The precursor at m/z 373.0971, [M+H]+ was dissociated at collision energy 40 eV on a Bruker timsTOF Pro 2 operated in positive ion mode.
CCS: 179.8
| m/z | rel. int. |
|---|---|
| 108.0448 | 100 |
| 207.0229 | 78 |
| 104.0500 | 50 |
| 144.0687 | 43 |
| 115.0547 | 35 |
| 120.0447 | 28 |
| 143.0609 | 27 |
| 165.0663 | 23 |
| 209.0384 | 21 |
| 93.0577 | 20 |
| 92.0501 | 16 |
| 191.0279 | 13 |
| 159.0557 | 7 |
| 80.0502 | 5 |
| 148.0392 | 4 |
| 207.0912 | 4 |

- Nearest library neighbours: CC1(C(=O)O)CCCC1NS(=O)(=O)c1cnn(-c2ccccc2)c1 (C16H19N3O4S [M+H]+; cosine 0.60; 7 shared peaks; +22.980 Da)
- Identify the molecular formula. C17H16N4O4S
- Main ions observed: 144.0687 C9H8N2+, 108.0448 C6H6NO+, 104.0500 C7H6N+
- Structure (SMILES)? NC(=O)COc1ccc(NS(=O)(=O)c2cnn(-c3ccccc3)c2)cc1
